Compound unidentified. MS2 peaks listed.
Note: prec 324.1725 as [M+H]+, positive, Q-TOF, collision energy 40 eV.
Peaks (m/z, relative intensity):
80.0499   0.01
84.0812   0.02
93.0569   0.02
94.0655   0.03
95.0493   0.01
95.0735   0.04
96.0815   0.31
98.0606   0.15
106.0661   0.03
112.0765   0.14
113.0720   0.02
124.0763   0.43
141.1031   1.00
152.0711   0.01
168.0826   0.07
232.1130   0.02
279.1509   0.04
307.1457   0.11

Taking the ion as [M+H]+, the neutral mass is 324.1725 - 1.0073 = 323.1652 Da.
The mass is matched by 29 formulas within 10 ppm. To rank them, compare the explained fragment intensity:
C9H22FN9OS +0.1 ppm, 100%
C16H22FN3O3 +2.2 ppm, 100%
C19H21N3O2 +5.7 ppm, 100%
C9H19F2N9O2 +7.0 ppm, 100%
C16H22FN3O3 and C19H21N3O2 tie on the fragments. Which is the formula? C16H22FN3O3 (+2.2 ppm, RDBE 7).
Sub-formulas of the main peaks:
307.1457 C16H20FN2O3+, loss of ammonia (H3N)
141.1031 C7H13N2O+, loss of C9H10FNO2
112.0765 C6H10NO+, loss of C10H13FN2O2
98.0606 C5H8NO+, loss of C11H15FN2O2
96.0815 C6H10N+, loss of C10H13FN2O3
Substructures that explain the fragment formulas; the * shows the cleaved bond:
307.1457 *C(=O)C1CCN(CC(=O)NCCOc2cccc(F)c2)CC1
141.1031 *CN1CCC(C(N)=O)CC1
96.0815 *CN1CCC(*)CC1
The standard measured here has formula C16H22FN3O3 and structure NC(=O)C1CCN(CC(=O)NCCOc2cccc(F)c2)CC1.
